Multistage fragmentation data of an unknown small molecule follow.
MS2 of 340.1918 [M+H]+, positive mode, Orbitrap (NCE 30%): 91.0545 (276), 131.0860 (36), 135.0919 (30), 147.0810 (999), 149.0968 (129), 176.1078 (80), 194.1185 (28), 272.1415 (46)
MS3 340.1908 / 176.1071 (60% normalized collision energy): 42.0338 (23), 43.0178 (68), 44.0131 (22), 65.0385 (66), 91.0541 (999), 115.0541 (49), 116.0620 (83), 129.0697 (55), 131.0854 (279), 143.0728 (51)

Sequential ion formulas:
C21H26NO3+, minus C10H12O2 gives C11H14NO+
What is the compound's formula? C21H25NO3. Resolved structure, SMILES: CC(O)(CCc1ccccc1)C(=O)NC1CCCOc2ccccc21.
